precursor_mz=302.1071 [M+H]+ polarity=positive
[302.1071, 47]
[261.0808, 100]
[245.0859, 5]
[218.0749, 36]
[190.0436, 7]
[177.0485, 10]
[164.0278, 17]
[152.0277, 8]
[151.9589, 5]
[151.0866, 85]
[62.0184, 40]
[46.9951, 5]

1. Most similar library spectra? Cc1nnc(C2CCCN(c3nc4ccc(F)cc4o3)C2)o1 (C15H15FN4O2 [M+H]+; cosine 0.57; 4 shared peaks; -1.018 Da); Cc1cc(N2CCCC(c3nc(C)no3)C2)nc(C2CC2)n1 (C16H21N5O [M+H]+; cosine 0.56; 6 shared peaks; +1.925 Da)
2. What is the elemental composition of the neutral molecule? C14H15N5OS
3. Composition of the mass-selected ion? C14H16N5OS+
4. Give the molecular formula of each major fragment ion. 218.0749 C11H12N3S+; 190.0436 C9H8N3S+; 177.0485 C9H9N2S+; 164.0278 C7H6N3S+; 152.0277 C6H6N3S+; 151.0866 C8H11N2O+
5. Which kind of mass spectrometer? Orbitrap ID-X
6. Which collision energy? 45% (normalized)
